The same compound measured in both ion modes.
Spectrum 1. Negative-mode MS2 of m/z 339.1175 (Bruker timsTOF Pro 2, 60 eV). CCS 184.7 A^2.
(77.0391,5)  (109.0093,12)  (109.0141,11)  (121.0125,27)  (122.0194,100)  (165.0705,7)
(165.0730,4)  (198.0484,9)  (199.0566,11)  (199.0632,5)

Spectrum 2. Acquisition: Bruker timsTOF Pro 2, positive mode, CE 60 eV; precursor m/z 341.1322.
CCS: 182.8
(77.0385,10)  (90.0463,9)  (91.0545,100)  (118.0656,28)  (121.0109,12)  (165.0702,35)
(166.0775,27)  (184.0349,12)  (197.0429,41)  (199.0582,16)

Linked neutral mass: 340.1248 from 339.1175 as [M-H]-; 340.1249 from 341.1322 as [M+H]+
1. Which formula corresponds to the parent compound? C19H20N2O2S
2. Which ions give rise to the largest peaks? from the [M+H]+ precursor, 199.0582 C13H11S+, 197.0429 C13H9S+, 121.0109 C7H5S+, 118.0656 C8H8N+, 91.0545 C7H7+
3. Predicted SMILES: O=C(CNC(=O)C(Sc1ccccc1)c1ccccc1)NC1CC1
